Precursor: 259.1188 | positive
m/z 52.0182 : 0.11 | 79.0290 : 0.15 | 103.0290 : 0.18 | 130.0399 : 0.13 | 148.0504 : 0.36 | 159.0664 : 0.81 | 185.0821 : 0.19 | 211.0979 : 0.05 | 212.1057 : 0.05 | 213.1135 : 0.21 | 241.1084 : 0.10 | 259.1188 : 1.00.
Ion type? [M+H]+. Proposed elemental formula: C13H14N4O2. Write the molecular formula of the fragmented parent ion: C13H15N4O2+. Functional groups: carboxylic acid; pyridine; piperidine. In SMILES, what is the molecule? O=C(O)C1CCN(c2ccc3nccnc3n2)CC1. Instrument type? Orbitrap ID-X, MSn scans merged into one pseudo-MS2. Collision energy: NCE 20/40/45/60 merged.
